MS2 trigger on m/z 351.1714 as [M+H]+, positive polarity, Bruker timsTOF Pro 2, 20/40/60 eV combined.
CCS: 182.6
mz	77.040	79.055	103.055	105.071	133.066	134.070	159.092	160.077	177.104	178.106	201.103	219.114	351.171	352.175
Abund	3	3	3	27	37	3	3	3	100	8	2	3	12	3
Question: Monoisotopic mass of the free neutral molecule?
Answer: 350.1630
Question: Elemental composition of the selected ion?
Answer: C21H23N2O3+
Question: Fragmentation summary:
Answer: 177.104 C10H13N2O+; 133.066 C9H9O+; 105.071 C8H9+; 103.055 C8H7+
Question: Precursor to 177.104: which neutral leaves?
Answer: C11H10O2
Question: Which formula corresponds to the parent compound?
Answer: C21H22N2O3
Question: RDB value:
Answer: 12
Question: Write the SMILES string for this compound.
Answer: O=C(CC1CCOc2ccccc21)Nc1cccc(N2CCCC2=O)c1
Question: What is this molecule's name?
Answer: 2-(3,4-dihydro-2H-1-benzopyran-4-yl)-N-[3-(2-oxopyrrolidin-1-yl)phenyl]acetamide
